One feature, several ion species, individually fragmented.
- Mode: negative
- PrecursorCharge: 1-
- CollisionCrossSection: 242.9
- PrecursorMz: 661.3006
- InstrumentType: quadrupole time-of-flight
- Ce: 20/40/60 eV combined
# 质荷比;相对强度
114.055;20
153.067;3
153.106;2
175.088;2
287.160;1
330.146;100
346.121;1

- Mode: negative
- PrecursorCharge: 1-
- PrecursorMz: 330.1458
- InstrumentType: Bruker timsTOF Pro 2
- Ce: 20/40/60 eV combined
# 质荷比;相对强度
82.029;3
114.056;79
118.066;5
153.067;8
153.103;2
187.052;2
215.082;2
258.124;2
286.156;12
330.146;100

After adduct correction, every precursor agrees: 331.1539 from 661.3006 as [2M-H]-; 331.1531 from 330.1458 as [M-H]-.
Formula: C17H21N3O4
Fragments: from the [2M-H]- precursor, 330.146 C17H20N3O4-; 114.055 C5H8NO2-
Smiles: c1ccccc1C1CCN(CC(=O)N2CCCC2C(=O)O)C(=O)N1
